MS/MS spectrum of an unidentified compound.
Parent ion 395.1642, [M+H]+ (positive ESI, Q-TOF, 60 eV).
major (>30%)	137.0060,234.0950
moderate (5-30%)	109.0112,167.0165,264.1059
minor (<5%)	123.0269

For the [M+H]+ case the neutral comes to 395.1642 - 1.0073 = 394.1569 Da.
With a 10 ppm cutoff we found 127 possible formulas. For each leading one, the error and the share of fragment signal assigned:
C17H20F2N6O3 +1.1 ppm, 100%
C20H22N6OS -1.7 ppm, 100%
C19H26N2O5S +1.7 ppm, 100%
C12H24ClFN10S -2.4 ppm, 100%
Same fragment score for C19H26N2O5S and C17H20F2N6O3; reported formula C19H26N2O5S (error +1.7 ppm, RDBE 8).
Going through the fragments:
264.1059 C14H18NO2S+, loss of C5H9NO3
234.0950 C13H16NOS+, loss of C6H11NO4
167.0165 C8H7O2S+, loss of C11H20N2O3
137.0060 C7H5OS+, loss of C12H22N2O4
109.0112 C6H5S+, loss of C13H22N2O5
Fragment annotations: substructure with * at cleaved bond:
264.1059 *CC1CCCCN1C(=O)c1cc2c(s1)CCOC2
167.0165 *C(=O)c1cc2c(s1)CCOC2
137.0060 *c1cc2c(s1)CCOC2
With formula C19H26N2O5S, the structure that explains the spectrum is O=C(OCC1CCCCN1C(=O)c1cc2c(s1)CCOC2)N1CCOCC1.
